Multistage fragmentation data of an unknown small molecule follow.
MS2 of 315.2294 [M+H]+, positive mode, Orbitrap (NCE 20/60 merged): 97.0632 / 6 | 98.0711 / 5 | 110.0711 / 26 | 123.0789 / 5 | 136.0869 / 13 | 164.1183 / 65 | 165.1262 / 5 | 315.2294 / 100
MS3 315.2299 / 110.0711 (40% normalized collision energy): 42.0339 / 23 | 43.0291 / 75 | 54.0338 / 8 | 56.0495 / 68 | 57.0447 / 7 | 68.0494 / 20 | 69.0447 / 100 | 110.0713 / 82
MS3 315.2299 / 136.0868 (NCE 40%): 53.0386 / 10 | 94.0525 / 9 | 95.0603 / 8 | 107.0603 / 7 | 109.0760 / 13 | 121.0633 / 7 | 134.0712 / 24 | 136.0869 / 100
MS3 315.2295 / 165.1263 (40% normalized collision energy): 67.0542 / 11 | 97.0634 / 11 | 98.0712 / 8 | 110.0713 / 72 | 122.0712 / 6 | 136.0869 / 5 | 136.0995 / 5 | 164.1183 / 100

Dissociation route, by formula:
C17H27N6+, minus C12H19N3 gives C5H8N3+
C17H27N6+, minus C10H17N3 gives C7H10N3+
C17H27N6+, minus C8H12N3 gives C9H15N3+
Top-ranked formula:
C17H26N6
Enter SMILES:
CC(C)Cc1cc(N2CCC(Cc3nncn3C)CC2)ncn1
